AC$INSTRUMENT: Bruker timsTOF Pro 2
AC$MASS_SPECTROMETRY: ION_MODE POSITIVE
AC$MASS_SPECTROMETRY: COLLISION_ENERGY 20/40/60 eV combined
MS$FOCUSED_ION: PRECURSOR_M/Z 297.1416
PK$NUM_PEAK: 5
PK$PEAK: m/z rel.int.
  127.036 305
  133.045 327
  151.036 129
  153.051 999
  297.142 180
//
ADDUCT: [M+H]+
NEUTRAL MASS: 296.1336
FORMULA: C15H18F2N2O2
PRECURSOR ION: C15H19F2N2O2+
FRAGMENTS: 153.051 C9H7F2+, 151.036 C9H5F2+, 133.045 C9H6F+
RDBE: 7
SMILES: NC(=O)C1(O)CCCN(CC=Cc2ccc(F)cc2F)C1
NAME: 1-[3-(2,4-difluorophenyl)prop-2-en-1-yl]-3-hydroxypiperidine-3-carboxamide
